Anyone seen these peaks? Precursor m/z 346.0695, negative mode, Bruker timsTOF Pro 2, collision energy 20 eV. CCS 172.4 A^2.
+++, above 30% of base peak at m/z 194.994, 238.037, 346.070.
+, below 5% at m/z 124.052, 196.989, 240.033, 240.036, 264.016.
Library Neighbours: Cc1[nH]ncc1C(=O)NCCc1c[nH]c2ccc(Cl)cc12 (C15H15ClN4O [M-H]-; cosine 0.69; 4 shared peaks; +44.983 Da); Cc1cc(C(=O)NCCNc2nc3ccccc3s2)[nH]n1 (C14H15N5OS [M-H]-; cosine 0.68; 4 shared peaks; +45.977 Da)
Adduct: [M-H]-
Candidate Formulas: C14H11F2N7S (+0.9 ppm), C13H13ClF3N5O (+2.0 ppm), C10H22ClN3O4S2 (+7.9 ppm); 96 CHNOPSFCl formulas within 10 ppm
Formula: C13H13ClF3N5O
Fragments: 238.037 C8H8ClF3N3-; 194.994 C6H3ClF3N2-; 124.052 C5H6N3O-
Smiles: c1nc(NCCNC(=O)Cn2cccn2)c(Cl)cc1C(F)(F)F
Name: N-(2-{[3-chloro-5-(trifluoromethyl)pyridin-2-yl]amino}ethyl)-2-(1H-pyrazol-1-yl)acetamide
